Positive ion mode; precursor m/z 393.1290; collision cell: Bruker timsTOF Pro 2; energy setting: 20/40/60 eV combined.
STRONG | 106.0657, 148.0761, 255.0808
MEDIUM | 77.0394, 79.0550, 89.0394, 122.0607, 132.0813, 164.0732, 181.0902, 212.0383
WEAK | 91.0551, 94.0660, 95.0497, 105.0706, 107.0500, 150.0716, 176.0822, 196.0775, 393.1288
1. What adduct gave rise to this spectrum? [M+H]+
2. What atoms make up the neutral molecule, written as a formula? C19H21FN2O4S
3. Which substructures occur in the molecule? amide, sulfonamide, benzene ring, morpholine, aryl fluoride
4. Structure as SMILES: CC(=O)NCc1ccc(S(=O)(=O)N2CCOCC2c2cccc(F)c2)cc1
